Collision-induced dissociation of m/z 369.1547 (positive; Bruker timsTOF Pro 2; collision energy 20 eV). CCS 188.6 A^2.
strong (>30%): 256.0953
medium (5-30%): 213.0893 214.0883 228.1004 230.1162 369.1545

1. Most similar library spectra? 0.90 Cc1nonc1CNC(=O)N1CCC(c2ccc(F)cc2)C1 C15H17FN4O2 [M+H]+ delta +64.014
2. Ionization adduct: [M+H]+
3. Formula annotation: C17H19F3N4O2
4. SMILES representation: Cc1nonc1CNC(=O)N1CCC(C)(c2ccc(C(F)(F)F)cc2)C1
5. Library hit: 3-methyl-N-[(4-methyl-1,2,5-oxadiazol-3-yl)methyl]-3-[4-(trifluoromethyl)phenyl]pyrrolidine-1-carboxamide
